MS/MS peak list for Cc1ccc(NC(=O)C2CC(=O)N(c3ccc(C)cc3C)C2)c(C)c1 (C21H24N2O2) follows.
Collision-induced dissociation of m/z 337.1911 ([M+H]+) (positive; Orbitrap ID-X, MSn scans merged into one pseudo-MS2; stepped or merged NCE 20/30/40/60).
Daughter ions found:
51.0229 25 C4H3+
53.0386 22 C4H5+
77.0385 101 C6H5+
79.0541 146
91.0542 48 C7H7+
95.0491 127
103.0541 69 C8H7+
105.0447 37
105.0698 192 C8H9+
106.0775 32 C8H10+
107.0853 25 C8H11+
134.0962 999 C9H12N+
204.1020 148 C12H14NO2+
337.1913 264 C21H25N2O2+
